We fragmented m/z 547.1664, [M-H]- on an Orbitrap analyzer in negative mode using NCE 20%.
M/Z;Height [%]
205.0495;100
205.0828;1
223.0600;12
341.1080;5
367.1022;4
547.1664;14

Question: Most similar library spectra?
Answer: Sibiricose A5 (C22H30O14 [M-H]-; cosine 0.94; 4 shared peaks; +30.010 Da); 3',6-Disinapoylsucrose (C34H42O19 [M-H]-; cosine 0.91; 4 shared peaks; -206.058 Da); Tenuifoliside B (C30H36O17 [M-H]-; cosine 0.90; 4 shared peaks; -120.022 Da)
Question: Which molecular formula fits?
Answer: C23H32O15
Question: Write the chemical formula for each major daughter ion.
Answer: 367.1022 C17H19O9-; 341.1080 C12H21O11-; 223.0600 C11H11O5-; 205.0495 C11H9O4-
Question: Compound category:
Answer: Cinnamic acids and derivatives / Hydroxycinnamic acids and derivatives
Question: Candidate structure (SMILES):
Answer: COc1cc(C=CC(=O)OC2C(O)C(CO)OC2(CO)OC2OC(CO)C(O)C(O)C2O)cc(OC)c1O
Question: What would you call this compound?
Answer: Sibiricose A6
Question: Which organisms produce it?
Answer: Polygala tenuifolia, Polygala sibirica, among others
